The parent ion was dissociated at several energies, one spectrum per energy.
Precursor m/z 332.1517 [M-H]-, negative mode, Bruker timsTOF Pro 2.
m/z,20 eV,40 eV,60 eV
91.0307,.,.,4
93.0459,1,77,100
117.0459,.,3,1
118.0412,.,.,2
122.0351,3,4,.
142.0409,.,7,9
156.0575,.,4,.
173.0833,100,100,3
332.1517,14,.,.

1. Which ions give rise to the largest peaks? 173.0833 C9H9N4-
2. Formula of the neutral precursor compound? C19H19N5O
3. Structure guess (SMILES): Cc1cc(NC(=O)NC2Cc3ccccc3C2)n(-c2ccccn2)n1
